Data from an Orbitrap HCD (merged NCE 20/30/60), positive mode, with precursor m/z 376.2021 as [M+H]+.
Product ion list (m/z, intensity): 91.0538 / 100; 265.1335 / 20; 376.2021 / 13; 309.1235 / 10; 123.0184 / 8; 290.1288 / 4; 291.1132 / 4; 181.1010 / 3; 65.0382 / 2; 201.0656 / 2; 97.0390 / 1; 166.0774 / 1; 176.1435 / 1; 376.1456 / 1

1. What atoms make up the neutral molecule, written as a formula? C23H25N3O2
2. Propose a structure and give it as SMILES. O=C(NC1CCCC1)c1cn(Cc2ccccc2)nc1OCc1ccccc1
